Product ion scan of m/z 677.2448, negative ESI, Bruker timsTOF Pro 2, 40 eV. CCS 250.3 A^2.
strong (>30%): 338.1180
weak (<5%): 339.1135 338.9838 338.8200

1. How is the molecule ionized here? [2M-H]-
2. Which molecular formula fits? C15H21N3O4S
3. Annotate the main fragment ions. 338.1180 C15H20N3O4S-
